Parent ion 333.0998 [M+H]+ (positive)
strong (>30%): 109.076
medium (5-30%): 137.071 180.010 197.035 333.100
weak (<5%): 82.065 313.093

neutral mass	332.0919
candidate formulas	C13H15F3N4OS (+2.0 ppm), C15H21FO3S2 (+2.7 ppm), C9H15F3N4O6 (-5.6 ppm), C17H16O7 (+8.8 ppm); 79 CHNOPSFCl formulas within 10 ppm
formula	C13H15F3N4OS
smiles	Cc1csc(C(NC(=O)Cc2cnn(C)c2C)C(F)(F)F)n1
instrument	Bruker timsTOF Pro 2
collision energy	stepped 20/40/60 eV
ccs	179.8
